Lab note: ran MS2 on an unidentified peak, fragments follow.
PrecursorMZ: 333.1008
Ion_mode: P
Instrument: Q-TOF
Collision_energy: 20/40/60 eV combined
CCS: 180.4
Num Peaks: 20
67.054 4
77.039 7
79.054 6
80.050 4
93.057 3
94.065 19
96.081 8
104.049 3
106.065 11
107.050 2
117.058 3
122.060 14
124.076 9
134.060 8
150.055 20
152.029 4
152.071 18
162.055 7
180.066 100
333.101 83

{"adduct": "[M+H]+", "diagnostic_ions": "77.039 = phenyl", "formula": "C17H17ClN2O3", "smiles": "O=C(c1coc(C2CCOCC2)n1)N1CCc2cc(Cl)ccc21"}
